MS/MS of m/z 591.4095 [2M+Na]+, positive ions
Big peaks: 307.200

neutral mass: 284.2100
formula: C15H28N2O3
instrument: Bruker timsTOF Pro 2
collision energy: 60 eV
ccs: 233.8
